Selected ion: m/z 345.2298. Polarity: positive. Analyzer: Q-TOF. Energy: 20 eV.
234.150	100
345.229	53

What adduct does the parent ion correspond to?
[M+H]+
What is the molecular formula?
C19H28N4O2
Annotated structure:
CCc1nnc(CN2CC(COc3ccccc3)OC(C)(C)C2)n1C
